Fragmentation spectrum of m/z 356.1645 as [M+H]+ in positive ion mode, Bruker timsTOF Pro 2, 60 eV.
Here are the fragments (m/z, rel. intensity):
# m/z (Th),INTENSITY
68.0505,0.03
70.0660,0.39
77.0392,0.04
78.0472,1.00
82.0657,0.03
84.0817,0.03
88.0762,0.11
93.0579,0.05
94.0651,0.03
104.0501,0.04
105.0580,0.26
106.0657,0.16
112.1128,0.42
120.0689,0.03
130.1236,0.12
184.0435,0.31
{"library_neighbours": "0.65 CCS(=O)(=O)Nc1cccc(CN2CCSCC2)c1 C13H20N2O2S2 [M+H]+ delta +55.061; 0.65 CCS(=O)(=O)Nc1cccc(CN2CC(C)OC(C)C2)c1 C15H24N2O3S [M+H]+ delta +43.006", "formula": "C16H25N3O4S", "precursor_ion": "C16H26N3O4S+", "smiles": "C1(CC)CN(C(=O)NCc2cccc(NS(C)(=O)=O)c2)CC(C)O1", "name": "2-ethyl-N-[(3-methanesulfonamidophenyl)methyl]-6-methylmorpholine-4-carboxamide"}
